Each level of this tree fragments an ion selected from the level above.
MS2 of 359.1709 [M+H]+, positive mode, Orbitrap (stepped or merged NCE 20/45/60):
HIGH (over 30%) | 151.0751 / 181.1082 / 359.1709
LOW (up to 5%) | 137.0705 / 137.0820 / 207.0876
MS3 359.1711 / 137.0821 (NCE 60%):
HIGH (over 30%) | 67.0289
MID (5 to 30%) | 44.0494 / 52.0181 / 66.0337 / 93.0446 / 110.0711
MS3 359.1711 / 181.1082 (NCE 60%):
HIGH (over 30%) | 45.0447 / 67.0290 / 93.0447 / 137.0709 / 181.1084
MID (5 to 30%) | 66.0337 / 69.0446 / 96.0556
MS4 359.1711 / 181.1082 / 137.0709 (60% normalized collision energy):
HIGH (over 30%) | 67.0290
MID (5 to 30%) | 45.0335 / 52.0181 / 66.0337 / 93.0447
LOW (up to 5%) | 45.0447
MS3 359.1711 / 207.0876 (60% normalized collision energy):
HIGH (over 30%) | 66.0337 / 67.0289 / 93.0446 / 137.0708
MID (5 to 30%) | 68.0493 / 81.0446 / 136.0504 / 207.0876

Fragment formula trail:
C18H23N4O4+, minus C12H14O4 gives C6H9N4+
C18H23N4O4+, minus C10H10O3 gives C8H13N4O+, minus CH4N2 gives C7H9N2O+
C18H23N4O4+, minus C9H12O2 gives C9H11N4O2+
Question: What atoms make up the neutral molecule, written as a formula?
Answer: C18H22N4O4
Question: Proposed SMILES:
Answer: COc1ccc(CC(=O)Nc2cc(N3CCOCC3)ncn2)cc1OC
